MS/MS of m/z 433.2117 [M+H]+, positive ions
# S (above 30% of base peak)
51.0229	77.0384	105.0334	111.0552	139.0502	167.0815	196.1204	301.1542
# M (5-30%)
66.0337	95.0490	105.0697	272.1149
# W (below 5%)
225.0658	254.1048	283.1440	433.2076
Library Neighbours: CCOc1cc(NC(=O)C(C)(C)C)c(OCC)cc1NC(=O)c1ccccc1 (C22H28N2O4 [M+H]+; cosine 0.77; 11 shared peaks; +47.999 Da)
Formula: C26H28N2O4
Fragments: 301.1542 C17H21N2O3+, 196.1204 C10H16N2O2+, 105.0334 C7H5O+
Diagnostic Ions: 105.0334 = benzoyl, 77.0384 = phenyl
Smiles: CCOc1cc(NC(=O)c2ccccc2)c(OCC)cc1NC(=O)CCc1ccccc1
Instrument: Orbitrap ID-X, MSn scans merged into one pseudo-MS2
Collision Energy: stepped or merged NCE 20/30/40/60
